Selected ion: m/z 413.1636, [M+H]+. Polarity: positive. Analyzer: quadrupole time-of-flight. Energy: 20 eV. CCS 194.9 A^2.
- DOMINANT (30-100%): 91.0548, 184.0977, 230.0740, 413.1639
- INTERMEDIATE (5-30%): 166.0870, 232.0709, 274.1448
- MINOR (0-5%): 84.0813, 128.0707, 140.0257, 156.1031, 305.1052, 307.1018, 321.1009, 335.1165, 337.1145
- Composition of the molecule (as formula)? C23H25ClN2O3
- Functional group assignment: amide, lactam, benzene ring, piperidine, aryl chloride
- Give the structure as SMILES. O=C(C1CC(=O)N(c2cccc(Cl)c2)C1)N1CCC(OCc2ccccc2)CC1
